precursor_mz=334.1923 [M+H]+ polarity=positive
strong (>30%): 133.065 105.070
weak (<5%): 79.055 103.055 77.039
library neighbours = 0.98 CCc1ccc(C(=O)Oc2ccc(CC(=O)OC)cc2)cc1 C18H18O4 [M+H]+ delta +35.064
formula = C21H23N3O
fragments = 133.065 C9H9O+; 105.070 C8H9+; 103.055 C8H7+
diagnostic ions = 77.039 = phenyl
smiles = c1ccc2nc(C3CCN(C(=O)c4ccc(C)cc4C)CC3)[nH]c2c1
instrument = Bruker timsTOF Pro 2
collision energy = 40 eV
ccs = 181.2
